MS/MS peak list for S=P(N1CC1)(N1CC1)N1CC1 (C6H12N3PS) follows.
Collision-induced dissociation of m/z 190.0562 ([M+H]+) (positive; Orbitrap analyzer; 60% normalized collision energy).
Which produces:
42.0338	25
44.9792	6
45.9841	5
45.9871	6
46.9949	24
56.0493	20
58.9949	7
59.9996	35
61.0105	34
62.0183	29
62.9451	100
71.9995	8
74.0152	13
76.9607	7
79.0210	21
101.0261	4
103.9716	27
105.9874	5
